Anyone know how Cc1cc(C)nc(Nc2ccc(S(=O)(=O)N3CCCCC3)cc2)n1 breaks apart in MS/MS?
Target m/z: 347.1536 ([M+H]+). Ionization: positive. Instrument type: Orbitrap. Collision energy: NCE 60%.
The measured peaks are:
#mz, Relative, annotation
198.102, 100, C12H12N3+
199.110, 40, C12H13N3+
231.100, 8, 
214.097, 6, 
84.080, 5, C5H10N+
200.118, 3, C12H14N3+
